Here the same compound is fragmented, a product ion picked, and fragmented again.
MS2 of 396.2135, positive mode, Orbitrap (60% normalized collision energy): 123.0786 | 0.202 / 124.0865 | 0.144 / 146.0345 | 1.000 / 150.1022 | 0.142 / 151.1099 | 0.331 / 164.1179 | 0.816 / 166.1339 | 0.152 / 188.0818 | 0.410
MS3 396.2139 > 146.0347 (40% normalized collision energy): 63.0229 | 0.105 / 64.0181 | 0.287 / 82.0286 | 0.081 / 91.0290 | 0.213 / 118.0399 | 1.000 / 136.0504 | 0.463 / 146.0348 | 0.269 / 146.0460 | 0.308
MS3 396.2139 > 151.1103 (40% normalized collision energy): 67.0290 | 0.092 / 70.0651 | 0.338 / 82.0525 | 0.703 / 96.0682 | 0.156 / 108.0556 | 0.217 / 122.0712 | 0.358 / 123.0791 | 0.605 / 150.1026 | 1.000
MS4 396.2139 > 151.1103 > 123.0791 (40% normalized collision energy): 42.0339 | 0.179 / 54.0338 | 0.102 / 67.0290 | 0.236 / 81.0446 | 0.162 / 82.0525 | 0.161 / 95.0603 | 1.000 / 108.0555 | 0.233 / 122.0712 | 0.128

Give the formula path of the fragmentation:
C20H26N7O2+ -(C13H22N4O)-> C7H4N3O+
C20H26N7O2+ -(C12H13N4O2)-> C8H13N3+ -(C2H4)-> C6H9N3+
Adduct: [M+H]+
Formula: C20H25N7O2
Smiles: C1(NC(=O)c2cnc3c(cnn3C(C)C)c2)CCCN(c2cc(C)nn2C)C1=O
